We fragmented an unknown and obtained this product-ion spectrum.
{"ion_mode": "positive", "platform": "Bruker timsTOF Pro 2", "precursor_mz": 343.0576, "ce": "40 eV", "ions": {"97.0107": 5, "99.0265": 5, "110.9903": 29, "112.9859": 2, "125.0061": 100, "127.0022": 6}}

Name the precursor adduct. [M+H]+. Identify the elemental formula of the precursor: C17H15N2O2S2+. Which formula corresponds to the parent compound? C17H14N2O2S2. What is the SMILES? Cc1ccsc1C(=O)Nc1ccc(NC(=O)c2cccs2)cc1.
